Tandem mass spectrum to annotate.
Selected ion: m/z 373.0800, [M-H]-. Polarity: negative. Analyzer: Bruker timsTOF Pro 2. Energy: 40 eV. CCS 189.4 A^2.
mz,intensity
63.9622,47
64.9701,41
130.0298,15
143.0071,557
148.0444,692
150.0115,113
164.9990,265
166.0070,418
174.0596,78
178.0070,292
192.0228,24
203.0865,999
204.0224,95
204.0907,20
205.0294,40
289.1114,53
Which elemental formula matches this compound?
C16H20ClFN2O3S
Identify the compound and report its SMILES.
Clc1cccc(F)c1CC(=O)N1CC(S(=O)(=O)NC2CCCC2)C1
Which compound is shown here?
1-[2-(2-chloro-6-fluorophenyl)acetyl]-N-cyclopentylazetidine-3-sulfonamide
